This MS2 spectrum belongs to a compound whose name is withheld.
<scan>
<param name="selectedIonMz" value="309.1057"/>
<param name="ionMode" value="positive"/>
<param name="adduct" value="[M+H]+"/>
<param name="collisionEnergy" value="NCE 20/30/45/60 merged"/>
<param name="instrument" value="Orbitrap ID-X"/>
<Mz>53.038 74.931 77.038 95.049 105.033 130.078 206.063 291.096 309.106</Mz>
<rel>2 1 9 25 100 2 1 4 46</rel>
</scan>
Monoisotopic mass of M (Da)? 308.0983. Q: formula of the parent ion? C18H17N2OS+. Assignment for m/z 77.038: C6H5+. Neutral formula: C18H16N2OS. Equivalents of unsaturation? 12. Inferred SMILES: O=C(Nc1nc(-c2ccc(C)cc2C)cs1)c1ccccc1. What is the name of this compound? INH1.
